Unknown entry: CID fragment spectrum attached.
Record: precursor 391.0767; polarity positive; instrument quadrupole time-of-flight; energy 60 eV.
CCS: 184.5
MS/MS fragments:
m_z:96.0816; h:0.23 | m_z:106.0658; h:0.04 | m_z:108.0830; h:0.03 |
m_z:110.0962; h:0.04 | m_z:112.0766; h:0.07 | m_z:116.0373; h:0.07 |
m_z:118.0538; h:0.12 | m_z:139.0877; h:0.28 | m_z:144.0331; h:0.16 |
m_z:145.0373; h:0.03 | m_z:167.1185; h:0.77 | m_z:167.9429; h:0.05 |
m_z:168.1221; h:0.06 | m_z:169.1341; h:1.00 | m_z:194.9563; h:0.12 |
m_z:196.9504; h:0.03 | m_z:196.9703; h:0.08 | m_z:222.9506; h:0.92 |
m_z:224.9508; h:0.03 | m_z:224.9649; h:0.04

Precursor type [M+H]+; M(neutral) = 391.0767 - 1.0073 = 390.0694 Da.
The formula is C17H19BrN4O2 (+0.7 ppm, RDBE 10).
Key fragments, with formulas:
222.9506 C8H4BrN2O+, loss of C9H16N2O
196.9703 C7H6BrN2+, loss of C10H14N2O2
194.9563 C7H4BrN2+, loss of C10H16N2O2
169.1341 C9H17N2O+, loss of C8H3BrN2O
167.1185 C9H15N2O+, loss of C8H5BrN2O
144.0331 C8H4N2O+, loss of C9H16BrN2O
139.0877 C7H11N2O+, loss of C10H9BrN2O
118.0538 C7H6N2+, loss of C10H14BrN2O2
96.0816 C6H10N+, loss of C11H10BrN3O2
Answer: 8-{5-bromo-1H-pyrrolo[2,3-b]pyridine-3-carbonyl}-2-methyl-2,8-diazaspiro[4.5]decan-1-one; C17H19BrN4O2; CN1CCC2(CCN(C(=O)c3c[nH]c4ncc(Br)cc34)CC2)C1=O
